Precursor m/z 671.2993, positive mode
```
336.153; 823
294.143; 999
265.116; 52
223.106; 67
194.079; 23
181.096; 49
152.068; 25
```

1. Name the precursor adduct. [2M+H]+
2. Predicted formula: C14H20F3N3O3
3. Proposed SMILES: N1(C(C)=O)CC(C(=O)NC2CCC(C(F)(F)F)N(C(C)=O)C2)C1
4. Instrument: Bruker timsTOF Pro 2
5. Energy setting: 40 eV
6. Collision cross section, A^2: 235.3
